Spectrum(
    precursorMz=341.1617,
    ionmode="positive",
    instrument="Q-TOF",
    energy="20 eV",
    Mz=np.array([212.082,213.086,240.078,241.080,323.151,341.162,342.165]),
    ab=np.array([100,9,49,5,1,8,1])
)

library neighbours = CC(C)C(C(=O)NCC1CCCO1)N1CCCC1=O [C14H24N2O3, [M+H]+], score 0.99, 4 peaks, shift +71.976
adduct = [M+H]+
formula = C18H20N4O3
groups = amide; lactam; alcohol; benzene ring; pyrazole
name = 2-{4-oxo-1-phenyl-1H,4H,5H,6H-pyrrolo[3,4-c]pyrazol-5-yl}-N-[(1s,3s)-3-(hydroxymethyl)cyclobutyl]acetamide
smiles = O=C(CN1Cc2c(cnn2-c2ccccc2)C1=O)NC1CC(CO)C1
